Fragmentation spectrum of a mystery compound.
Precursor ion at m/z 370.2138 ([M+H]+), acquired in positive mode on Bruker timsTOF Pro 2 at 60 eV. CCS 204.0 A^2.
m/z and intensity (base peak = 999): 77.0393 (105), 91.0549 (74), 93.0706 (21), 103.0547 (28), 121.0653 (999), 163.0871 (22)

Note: [M+H]+ assumed; M = 370.2138 - 1.0073 = 369.2065 Da.
Accurate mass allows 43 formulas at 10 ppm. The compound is C21H27N3O3 (+3.5 ppm, 10 rings plus double bonds).
Observed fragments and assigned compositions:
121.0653 C8H9O+, loss of C13H19N3O2
91.0549 C7H7+, loss of C14H21N3O3; benzyl/tropylium
77.0393 C6H5+, loss of C15H23N3O3; phenyl
The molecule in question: N-[(2-methyl-4-propoxyphenyl)methyl]-4-(morpholin-4-yl)pyridine-2-carboxamide (C21H27N3O3), SMILES CCCOc1ccc(CNC(=O)c2cc(N3CCOCC3)ccn2)c(C)c1.
